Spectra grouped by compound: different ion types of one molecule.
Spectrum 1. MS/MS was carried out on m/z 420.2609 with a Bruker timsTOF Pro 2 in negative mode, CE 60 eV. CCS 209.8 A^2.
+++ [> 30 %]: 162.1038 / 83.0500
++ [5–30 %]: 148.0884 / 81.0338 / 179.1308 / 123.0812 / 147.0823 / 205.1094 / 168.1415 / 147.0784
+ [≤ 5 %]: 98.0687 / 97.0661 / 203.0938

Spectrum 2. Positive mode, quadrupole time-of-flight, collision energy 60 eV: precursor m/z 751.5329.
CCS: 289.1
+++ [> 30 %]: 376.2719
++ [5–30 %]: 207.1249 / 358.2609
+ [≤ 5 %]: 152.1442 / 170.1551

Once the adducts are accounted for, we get 375.2627 from 420.2609 as [M+HCOO]-; 375.2628 from 751.5329 as [2M+H]+.
Q: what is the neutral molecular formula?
C20H33N5O2
Identify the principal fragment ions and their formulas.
from the [2M+H]+ precursor, 376.2719 C20H34N5O2+, 358.2609 C20H32N5O+, 207.1249 C10H15N4O+, 152.1442 C10H18N+
Give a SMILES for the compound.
C1Cc2nnc(C(C)C)n2CC1NC(=O)N1CC(C)(C)OC2(CCCC2)C1
